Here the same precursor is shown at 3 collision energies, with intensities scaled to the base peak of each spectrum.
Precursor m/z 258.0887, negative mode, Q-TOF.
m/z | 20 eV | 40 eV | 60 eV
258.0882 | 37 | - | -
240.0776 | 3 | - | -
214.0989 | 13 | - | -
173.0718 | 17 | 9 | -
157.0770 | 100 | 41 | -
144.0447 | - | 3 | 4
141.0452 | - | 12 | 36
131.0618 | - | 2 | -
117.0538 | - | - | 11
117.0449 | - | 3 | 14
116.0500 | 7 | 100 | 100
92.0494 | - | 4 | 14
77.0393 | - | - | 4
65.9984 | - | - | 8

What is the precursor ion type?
[M-H]-
So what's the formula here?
C13H13N3O3
Name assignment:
2-[(3-methyl-1-phenyl-1H-pyrazol-4-yl)formamido]acetic acid
Q: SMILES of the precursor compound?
n1(-c2ccccc2)cc(C(=O)NCC(=O)O)c(C)n1
